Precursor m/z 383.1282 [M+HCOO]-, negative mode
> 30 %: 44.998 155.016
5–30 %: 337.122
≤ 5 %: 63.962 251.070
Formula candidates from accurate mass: C16H22N2O4S (-0.1 ppm), C9H22N8O2S2 (-2.1 ppm), C11H17F3N6O3 (-4.2 ppm), C18H23ClO4 (+4.5 ppm); 35 CHNOPSFCl formulas within 5 ppm. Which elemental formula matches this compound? C16H22N2O4S. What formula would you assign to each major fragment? 337.122 C16H21N2O4S-; 63.962 O2S-. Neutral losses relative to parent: CH2O2 (formic acid from the adduct) to 337.122. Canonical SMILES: CC(=O)NCC(=O)N1CCC(S(=O)(=O)Cc2ccccc2)CC1. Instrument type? Orbitrap ID-X. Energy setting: 20% (normalized).
